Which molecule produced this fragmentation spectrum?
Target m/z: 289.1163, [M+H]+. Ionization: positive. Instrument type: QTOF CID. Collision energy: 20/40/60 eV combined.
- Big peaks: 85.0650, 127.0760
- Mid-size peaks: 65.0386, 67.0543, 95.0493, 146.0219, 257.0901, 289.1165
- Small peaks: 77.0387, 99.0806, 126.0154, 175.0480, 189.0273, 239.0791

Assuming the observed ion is [M+H]+, M is 289.1163 - 1.0073 = 288.1090 Da.
Entry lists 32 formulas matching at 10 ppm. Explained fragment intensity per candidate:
C13H15F3N2O2 +1.6 ppm, 99%
C11H12N8O2 +2.4 ppm, 99%
C9H17N6O3P -3.3 ppm, 99%
C11H20N4OS2 +4.1 ppm, 99%
C10H16N4O6 +7.1 ppm, 99%
The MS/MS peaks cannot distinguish C13H15F3N2O2 from C11H12N8O2. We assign C13H15F3N2O2 (+1.6 ppm error, RDBE 6).
Sub-formulas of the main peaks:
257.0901 C12H12F3N2O+, loss of methanol (CH4O)
146.0219 C6H3F3N+, loss of C7H13NO2
127.0760 C7H11O2+, loss of C6H5F3N2
95.0493 C6H7O+, loss of C7H9F3N2O
85.0650 C5H9O+, loss of C8H7F3N2O
67.0543 C5H7+, loss of C8H9F3N2O2
65.0386 C5H5+, loss of C8H11F3N2O2
Substructures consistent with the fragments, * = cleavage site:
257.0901 *CCC1(C(=O)Nc2cc(C(F)(F)F)ccn2)CC1
146.0219 *c1cc(C(F)(F)F)ccn1
127.0760 *C(=O)C1(CCOC)CC1
95.0493 *CCC1(C(*)=O)CC1
The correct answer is 1-(2-methoxyethyl)-N-[4-(trifluoromethyl)pyridin-2-yl]cyclopropane-1-carboxamide, C13H15F3N2O2, SMILES COCCC1(C(=O)Nc2cc(C(F)(F)F)ccn2)CC1.
